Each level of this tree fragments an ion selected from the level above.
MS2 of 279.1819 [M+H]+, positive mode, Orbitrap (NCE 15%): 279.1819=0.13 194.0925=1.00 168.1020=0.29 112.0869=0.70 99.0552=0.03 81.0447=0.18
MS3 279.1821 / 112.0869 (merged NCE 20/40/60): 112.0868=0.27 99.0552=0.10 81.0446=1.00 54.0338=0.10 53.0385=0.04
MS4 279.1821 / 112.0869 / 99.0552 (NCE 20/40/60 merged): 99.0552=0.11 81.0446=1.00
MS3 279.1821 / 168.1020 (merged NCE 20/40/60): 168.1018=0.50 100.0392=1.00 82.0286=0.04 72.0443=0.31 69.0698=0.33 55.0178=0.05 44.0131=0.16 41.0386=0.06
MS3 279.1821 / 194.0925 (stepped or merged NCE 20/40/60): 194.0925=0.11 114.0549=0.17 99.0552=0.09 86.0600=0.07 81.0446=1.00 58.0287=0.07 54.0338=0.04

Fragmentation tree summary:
C14H23N4O2+, minus C9H13NO2 gives C5H10N3+
C14H23N4O2+, minus C5H9N3 gives C9H14NO2+
C14H23N4O2+, minus C5H11N gives C9H12N3O2+
Q: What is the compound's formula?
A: C14H22N4O2
Q: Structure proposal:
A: c1cn[nH]c1CN(C)C(=O)CCC(=O)NC1CCCC1
